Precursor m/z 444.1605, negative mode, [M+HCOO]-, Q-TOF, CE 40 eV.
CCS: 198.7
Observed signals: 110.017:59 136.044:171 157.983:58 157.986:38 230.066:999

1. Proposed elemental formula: C18H26FN3O4S
2. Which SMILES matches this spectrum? CCN(CC)S(=O)(=O)c1ccc(F)c(C(=O)NCCC(=O)N2CCCC2)c1
